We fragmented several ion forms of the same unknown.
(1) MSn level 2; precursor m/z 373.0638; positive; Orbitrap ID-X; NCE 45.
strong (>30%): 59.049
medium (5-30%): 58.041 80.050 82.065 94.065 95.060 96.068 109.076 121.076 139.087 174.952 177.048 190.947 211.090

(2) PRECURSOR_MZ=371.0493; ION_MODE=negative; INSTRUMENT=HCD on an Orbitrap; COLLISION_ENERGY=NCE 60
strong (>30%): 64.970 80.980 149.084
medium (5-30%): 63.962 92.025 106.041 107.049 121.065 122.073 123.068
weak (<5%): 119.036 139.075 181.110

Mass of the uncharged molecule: 372.0565 from 373.0638 as [M+H]+, 372.0566 from 371.0493 as [M-H]-.
FORMULA	C13H16N4O5S2
FRAGMENTS	from the [M-H]- precursor, 149.084 C7H9N4-, 122.073 C6H8N3-, 80.980 C4HS-, 64.970 HO2S-, 63.962 O2S-
SMILES	COCCn1nnc2c1CCN(S(=O)(=O)c1cc(C(=O)O)cs1)C2
